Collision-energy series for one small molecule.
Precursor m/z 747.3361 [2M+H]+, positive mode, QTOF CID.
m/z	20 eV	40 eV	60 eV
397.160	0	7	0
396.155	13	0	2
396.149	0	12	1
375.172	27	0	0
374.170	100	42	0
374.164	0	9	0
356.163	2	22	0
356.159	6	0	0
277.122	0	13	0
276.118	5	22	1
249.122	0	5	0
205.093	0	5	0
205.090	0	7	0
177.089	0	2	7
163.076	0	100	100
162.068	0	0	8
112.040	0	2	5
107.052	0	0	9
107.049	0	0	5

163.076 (C10H11O2+) becomes the base peak at high energy, while 374.170 (C19H24N3O5+) holds that role at low energy.
Can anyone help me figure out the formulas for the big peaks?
374.170 C19H24N3O5+; 163.076 C10H11O2+
What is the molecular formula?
C19H23N3O5
Structure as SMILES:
N(C)(CC(=O)Nc1cc(C)on1)C(=O)COc1ccc(C=CC)cc1OC
